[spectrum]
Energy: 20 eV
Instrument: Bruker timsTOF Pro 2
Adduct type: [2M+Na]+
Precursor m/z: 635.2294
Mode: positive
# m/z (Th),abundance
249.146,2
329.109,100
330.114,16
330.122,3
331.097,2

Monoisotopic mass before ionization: 306.1202. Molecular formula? C16H19FN2OS. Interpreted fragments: 329.109 C16H19FN2NaOS+.
